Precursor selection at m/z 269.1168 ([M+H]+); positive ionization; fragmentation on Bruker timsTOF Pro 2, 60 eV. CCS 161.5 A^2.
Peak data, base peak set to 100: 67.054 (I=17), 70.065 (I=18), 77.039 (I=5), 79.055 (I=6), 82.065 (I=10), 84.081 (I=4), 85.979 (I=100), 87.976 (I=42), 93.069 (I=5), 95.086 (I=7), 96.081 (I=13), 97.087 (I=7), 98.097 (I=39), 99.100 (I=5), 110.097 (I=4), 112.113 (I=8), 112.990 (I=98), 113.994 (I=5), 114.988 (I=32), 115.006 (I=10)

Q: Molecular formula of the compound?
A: C12H17ClN4O
Q: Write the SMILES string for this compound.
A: n1cnc(C(=O)N2CCCC(C)C2CN)c(Cl)c1
